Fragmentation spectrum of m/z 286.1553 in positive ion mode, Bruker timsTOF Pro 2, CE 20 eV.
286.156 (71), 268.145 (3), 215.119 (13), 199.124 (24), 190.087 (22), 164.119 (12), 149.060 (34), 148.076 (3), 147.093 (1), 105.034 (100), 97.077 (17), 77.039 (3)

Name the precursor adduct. [M+H]+. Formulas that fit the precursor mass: C16H19N3O2 (+1.0 ppm), C11H22F3N3S (-2.2 ppm), C15H24ClNO2 (-5.4 ppm); 22 CHNOPSFCl formulas within 10 ppm. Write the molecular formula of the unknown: C16H19N3O2. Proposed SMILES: CCn1cc(C2CN(C(=O)c3ccccc3)CCO2)cn1.
